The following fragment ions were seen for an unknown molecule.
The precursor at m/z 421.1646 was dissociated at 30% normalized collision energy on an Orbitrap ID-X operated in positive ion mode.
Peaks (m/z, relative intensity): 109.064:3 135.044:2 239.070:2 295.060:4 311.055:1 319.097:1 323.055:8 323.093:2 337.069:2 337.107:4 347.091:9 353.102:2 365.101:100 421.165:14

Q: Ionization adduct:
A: [M+H]+
Q: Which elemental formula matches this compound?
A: C25H24O6
Q: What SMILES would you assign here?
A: c1cc(-c2oc3cc(O)cc(O)c3c(=O)c2CC=C(C)C)c2c(c1O)C=CC(C)(C)O2
Q: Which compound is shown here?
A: Kuwanon A
